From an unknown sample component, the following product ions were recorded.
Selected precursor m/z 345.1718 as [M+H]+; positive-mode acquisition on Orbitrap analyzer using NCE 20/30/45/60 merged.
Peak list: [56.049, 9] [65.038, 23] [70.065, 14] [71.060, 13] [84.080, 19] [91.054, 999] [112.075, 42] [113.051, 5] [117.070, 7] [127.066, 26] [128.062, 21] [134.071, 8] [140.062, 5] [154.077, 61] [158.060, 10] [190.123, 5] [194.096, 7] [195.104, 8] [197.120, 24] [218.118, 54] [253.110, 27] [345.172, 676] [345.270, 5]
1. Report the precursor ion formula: C18H22FN4O2+
2. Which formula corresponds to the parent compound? C18H21FN4O2
3. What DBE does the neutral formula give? 10
4. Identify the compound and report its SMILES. Cc1ncnc(N2CCN(C(=O)COCc3ccccc3)CC2)c1F
